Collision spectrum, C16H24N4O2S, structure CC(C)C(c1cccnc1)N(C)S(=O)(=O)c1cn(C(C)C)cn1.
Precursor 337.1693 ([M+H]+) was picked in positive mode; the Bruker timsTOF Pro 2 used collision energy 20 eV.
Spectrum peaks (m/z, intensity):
         idx          m/z    intensità assegnazione
---------------------------------------------------
           1      92.0503            7       C6H6N+
           2     134.0972          100      C9H12N+
           3     162.0336            7
           4     173.0386            3
           5     204.0805           93
           6     206.0776            5
           7     337.1694            5 C16H25N4O2S+
Ion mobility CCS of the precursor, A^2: 180.8
